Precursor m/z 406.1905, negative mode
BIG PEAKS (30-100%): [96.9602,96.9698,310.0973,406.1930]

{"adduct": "[M+Cl]-", "neutral_mass": "371.2209", "formula": "C21H29N3O3", "precursor_ion": "C21H29ClN3O3-", "smiles": "CC(C)OCc1ccccc1CC(=O)NC1CC(Cn2cccn2)CC1O", "instrument": "Orbitrap ID-X", "collision_energy": "15% (normalized)"}
